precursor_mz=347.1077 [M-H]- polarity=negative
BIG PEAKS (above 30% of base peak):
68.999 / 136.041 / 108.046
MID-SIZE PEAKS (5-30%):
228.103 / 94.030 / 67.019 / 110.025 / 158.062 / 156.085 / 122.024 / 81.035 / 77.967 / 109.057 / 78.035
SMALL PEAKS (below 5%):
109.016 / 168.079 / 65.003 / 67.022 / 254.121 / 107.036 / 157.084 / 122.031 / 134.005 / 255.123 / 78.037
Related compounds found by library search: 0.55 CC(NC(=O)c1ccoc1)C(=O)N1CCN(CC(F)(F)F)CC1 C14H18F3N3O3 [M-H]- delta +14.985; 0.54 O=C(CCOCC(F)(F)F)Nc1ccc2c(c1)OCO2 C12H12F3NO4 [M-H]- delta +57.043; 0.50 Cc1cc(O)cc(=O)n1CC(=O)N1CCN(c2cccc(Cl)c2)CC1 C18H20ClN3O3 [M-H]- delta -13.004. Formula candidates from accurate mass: C17H20N2O4S (+1.7 ppm), C13H24Cl2F2N2O2 (-9.5 ppm), C14H21ClF4O3 (+9.9 ppm); 92 CHNOPSFCl formulas within 10 ppm. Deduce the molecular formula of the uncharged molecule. C17H20N2O4S. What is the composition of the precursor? C17H19N2O4S-. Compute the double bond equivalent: 9. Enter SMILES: CNS(=O)(=O)c1cc(C(=O)N2CCC(c3ccccc3C)C2)co1. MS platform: Bruker timsTOF Pro 2. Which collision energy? 60 eV. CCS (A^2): 193.0.
